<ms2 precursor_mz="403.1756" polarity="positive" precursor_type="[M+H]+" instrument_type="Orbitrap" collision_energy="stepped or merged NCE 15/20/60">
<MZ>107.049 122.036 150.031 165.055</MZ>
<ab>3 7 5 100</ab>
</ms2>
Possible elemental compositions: C20H26ClF3N2O (-0.6 ppm), C22H26O7 (+1.2 ppm), C15H24ClFN8O2 (-2.9 ppm), C13H23ClF4N8 (+3.2 ppm), C17H28Cl2N6O (-4.6 ppm); 66 CHNOPSFCl formulas within 5 ppm
From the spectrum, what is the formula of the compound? C22H26O7
Functional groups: ester, ketone, phenol, alcohol, methoxy, benzene ring
SMILES: CCCC1=CC2=C(CO1)C(=O)C(C)(OC(=O)c1c(C)cc(OC)cc1O)C(O)C2
